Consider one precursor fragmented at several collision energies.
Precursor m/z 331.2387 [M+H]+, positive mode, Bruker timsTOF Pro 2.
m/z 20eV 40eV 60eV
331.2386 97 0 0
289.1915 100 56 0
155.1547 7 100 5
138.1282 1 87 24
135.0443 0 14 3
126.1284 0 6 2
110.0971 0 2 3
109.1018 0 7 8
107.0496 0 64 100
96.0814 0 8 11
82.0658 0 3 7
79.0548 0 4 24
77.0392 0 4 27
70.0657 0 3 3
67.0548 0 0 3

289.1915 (C17H25N2O2+) rules the low-energy spectrum, and 107.0496 (C7H7O+) rules the high-energy one.
{"fragments": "289.1915 C17H25N2O2+; 155.1547 C9H19N2+; 138.1282 C9H16N+; 135.0443 C8H7O2+; 107.0496 C7H7O+; 96.0814 C6H10N+; 79.0548 C6H7+; 77.0392 C6H5+", "formula": "C20H30N2O2", "smiles": "CC(C)Oc1ccccc1CC(=O)N1CC2(CCNCC2)CC1C"}
